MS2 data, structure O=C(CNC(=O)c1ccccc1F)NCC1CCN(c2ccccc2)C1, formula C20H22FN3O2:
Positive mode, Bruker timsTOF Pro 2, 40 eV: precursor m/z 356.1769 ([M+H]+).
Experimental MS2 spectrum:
95.0295 54
106.0653 27
123.0246 999
146.0968 24
152.0513 94
158.0970 62
160.1127 286
177.1397 117
182.0624 23
Collision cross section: 178.2
